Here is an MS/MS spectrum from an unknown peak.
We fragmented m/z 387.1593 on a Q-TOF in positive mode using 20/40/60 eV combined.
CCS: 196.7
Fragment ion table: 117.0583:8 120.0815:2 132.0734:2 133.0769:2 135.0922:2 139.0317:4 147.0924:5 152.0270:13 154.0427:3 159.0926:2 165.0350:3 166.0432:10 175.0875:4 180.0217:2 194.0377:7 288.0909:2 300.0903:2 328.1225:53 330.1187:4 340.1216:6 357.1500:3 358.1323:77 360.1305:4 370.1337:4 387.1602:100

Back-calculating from [M+H]+, 387.1593 - 1.0073 yields a neutral mass of 386.1520 Da.
Mass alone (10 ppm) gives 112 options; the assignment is C20H23ClN4O2, error +2.8 ppm, RDBE 11.
Interpretation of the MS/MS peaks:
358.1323 C19H21ClN3O2+, loss of CH3N
340.1216 C19H19ClN3O+, loss of CH5NO
328.1225 C18H19ClN3O+, loss of C2H5NO
194.0377 C10H9ClNO+, loss of C10H15N3O
166.0432 C9H9ClN+, loss of C11H15N3O2
152.0270 C8H7ClN+, loss of C12H17N3O2
117.0583 C8H7N+, loss of C12H17ClN3O2
What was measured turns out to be O=C(Cn1cnc2c1CCNC21CCOCC1)N1Cc2cccc(Cl)c2C1, i.e. C20H23ClN4O2.
